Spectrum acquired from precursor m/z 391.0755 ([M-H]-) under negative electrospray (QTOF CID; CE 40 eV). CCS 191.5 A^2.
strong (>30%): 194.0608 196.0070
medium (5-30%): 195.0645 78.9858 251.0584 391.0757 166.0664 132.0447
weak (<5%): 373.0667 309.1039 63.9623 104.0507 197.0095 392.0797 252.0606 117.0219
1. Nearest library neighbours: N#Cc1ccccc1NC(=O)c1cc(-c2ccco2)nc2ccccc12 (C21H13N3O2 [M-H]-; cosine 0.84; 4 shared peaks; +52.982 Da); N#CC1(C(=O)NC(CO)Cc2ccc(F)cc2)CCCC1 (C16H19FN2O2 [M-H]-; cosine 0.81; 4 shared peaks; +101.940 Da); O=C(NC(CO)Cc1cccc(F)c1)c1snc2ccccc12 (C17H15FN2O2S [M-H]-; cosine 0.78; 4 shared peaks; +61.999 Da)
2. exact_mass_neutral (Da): 392.0831
3. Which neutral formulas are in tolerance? C21H16N2O4S (-0.8 ppm), C12H18FN6O4PS (-1.1 ppm), C13H23ClFO8P (+6.3 ppm), C21H16ClF3O2 (+9.4 ppm); 196 CHNOPSFCl formulas within 10 ppm
4. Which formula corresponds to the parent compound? C21H16N2O4S
5. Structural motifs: amide; sulfone; benzene ring; pyridine; furan
6. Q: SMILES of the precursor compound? c1cccc2c(C(=O)Nc3ccccc3S(C)(=O)=O)cc(-c3ccco3)nc12
